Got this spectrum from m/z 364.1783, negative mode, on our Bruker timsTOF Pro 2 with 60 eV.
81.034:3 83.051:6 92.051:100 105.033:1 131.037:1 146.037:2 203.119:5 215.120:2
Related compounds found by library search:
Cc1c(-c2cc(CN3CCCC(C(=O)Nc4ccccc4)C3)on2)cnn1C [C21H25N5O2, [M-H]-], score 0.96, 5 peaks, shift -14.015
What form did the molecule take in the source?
[M-H]-
Formulas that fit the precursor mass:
C20H23N5O2 (+1.1 ppm), C12H24F5N5O2 (+1.5 ppm), C15H24ClN9 (+3.4 ppm), C13H28N5O5P (+7.6 ppm), C17H33ClNO3P (-8.4 ppm); 42 CHNOPSFCl formulas within 10 ppm
What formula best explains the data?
C20H23N5O2
Which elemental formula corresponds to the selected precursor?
C20H22N5O2-
Tentative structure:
C1C(C(=O)Nc2ccccc2)CCCN1Cc1cc(-c2cnn(C)c2)no1
